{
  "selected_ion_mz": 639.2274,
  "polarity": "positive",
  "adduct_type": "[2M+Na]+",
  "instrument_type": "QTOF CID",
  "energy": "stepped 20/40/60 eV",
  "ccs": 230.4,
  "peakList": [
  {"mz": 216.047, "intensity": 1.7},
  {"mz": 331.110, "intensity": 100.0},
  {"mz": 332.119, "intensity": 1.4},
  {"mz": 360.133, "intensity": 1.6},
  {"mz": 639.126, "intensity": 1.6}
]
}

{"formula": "C15H20N2O3S"}
